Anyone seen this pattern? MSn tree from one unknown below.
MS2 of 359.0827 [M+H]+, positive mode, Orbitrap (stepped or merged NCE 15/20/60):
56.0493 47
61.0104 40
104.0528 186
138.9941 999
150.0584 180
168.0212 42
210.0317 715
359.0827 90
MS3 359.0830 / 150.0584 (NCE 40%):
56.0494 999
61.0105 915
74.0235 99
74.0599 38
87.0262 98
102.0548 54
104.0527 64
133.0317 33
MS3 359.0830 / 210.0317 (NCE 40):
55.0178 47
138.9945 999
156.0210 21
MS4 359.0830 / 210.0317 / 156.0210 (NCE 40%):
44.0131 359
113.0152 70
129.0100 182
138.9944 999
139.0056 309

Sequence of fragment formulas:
C15H20ClN2O4S+, minus C10H8ClNO2 gives C5H12NO2S+
C15H20ClN2O4S+, minus C5H11NO2S gives C10H9ClNO2+, minus C3H2O gives C7H7ClNO+
Question: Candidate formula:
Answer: C15H19ClN2O4S
Question: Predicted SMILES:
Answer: O=C(CCNC(=O)c1ccc(Cl)cc1)NC(CCSC)C(=O)O
